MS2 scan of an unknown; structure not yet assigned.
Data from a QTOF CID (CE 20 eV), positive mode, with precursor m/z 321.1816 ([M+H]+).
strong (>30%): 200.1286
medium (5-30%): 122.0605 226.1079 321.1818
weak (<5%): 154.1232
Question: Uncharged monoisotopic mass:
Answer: 320.1736
Question: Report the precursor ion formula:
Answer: C17H25N2O4+
Question: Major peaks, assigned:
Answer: 226.1079 C11H16NO4+, 200.1286 C10H18NO3+, 122.0605 C7H8NO+
Question: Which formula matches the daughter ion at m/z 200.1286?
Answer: C10H18NO3+
Question: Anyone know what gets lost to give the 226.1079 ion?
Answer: C6H9N
Question: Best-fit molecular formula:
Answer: C17H24N2O4
Question: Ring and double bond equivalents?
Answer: 7
Question: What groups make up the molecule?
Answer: carboxylic acid, amide, piperidine
Question: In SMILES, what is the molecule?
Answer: Cc1cc(C)c(C(=O)N2CCC(C3CCC(C(=O)O)O3)CC2)[nH]1
